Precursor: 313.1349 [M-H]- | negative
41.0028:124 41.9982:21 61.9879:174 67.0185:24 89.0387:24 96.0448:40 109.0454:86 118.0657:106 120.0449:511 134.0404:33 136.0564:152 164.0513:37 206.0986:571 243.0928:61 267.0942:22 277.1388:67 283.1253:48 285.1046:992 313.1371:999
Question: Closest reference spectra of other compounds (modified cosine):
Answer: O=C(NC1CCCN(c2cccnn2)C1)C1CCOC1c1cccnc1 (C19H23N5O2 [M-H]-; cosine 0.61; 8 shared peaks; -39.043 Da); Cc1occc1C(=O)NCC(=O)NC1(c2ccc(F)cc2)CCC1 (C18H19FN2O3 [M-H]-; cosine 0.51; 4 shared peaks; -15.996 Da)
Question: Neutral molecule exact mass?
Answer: 314.1431
Question: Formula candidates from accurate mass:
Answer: C15H23ClF4 (-0.8 ppm), C11H27N2O4PS (-2.4 ppm), C18H19FN2O2 (-2.8 ppm), C11H24F2N4S2 (+3.6 ppm); 22 CHNOPSFCl formulas within 5 ppm
Question: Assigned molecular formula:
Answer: C18H19FN2O2
Question: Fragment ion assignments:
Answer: 285.1046 C16H14FN2O2-; 206.0986 C12H13FNO-; 136.0564 C8H7FN-; 120.0449 C7H6NO-; 41.0028 C2HO-
Question: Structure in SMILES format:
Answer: Cc1ccc(CNC(=O)C2CCOC2c2ccncc2)cc1F
Question: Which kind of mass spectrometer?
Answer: Orbitrap ID-X
Question: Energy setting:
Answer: stepped or merged NCE 20/30/60
